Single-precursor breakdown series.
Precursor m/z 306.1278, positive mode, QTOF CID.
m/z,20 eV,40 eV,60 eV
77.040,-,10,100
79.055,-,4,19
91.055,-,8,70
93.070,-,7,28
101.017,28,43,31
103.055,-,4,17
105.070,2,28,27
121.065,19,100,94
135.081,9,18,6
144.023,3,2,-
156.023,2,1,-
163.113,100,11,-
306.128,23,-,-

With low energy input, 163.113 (C11H15O+) is the prominent product ion; with high energy input, 77.040 (C6H5+) is.
{"adduct": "[M+H]+", "formula": "C15H19N3O2S", "smiles": "CCCOc1cc(C)ccc1CNC(=O)c1snnc1C", "name": "4-methyl-N-[(4-methyl-2-propoxyphenyl)methyl]-1,2,3-thiadiazole-5-carboxamide"}
